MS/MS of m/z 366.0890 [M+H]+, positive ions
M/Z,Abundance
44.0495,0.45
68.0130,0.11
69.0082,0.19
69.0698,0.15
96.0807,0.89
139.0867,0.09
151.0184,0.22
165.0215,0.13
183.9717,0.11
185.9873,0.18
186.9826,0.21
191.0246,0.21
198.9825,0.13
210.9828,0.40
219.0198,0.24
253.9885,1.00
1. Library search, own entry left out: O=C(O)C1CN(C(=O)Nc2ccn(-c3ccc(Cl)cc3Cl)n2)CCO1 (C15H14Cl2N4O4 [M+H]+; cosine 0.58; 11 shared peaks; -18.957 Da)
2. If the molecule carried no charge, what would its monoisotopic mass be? 365.0810
3. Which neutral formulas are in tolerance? C16H17Cl2N5O (+1.9 ppm), C10H19Cl2F2N5O3 (-4.3 ppm), C10H17FN7O3PS (-4.9 ppm); 63 CHNOPSFCl formulas within 5 ppm
4. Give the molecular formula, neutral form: C16H17Cl2N5O
5. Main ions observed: 253.9885 C10H6Cl2N3O+; 210.9828 C9H5Cl2N2+; 139.0867 C7H11N2O+; 96.0807 C6H10N+; 69.0082 C2HN2O+; 68.0130 C3H2NO+; 44.0495 C2H6N+
6. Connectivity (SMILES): O=C(NCCN1CC=CC1)Nc1ccn(-c2ccc(Cl)cc2Cl)n1
7. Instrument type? Orbitrap ID-X
8. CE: NCE 60
